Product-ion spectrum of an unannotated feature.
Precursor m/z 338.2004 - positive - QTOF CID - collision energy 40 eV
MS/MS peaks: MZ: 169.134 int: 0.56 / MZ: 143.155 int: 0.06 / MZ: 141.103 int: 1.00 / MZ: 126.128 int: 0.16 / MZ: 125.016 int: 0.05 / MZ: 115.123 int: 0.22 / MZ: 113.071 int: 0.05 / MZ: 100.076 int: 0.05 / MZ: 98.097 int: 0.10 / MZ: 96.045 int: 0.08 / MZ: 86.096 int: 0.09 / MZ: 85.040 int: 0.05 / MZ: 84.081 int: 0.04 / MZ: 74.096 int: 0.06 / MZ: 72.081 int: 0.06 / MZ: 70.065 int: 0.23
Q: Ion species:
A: [M+H]+
Q: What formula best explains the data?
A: C18H28ClN3O
Q: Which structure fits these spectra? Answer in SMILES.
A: CCN(CC)C1CCN(C(=O)NCCCc2cccc(Cl)c2)C1
